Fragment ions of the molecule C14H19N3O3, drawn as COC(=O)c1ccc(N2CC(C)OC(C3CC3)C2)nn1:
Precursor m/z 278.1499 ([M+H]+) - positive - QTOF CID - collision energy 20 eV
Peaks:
MAJOR: 278.151; 246.125 | MODERATE: 264.135; 218.119 | MINOR: 194.093
